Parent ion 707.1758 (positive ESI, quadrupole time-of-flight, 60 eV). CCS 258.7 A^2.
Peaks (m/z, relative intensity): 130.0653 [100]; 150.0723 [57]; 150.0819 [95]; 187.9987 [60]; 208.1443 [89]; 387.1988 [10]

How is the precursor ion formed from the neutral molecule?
[2M+H]+
Which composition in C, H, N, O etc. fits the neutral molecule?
C15H16FN3O4S
Fragment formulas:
130.0653 C9H8N+
What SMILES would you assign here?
CNS(=O)(=O)c1cc(C(=O)N2CC(Nc3ccc(F)cc3)C2)co1
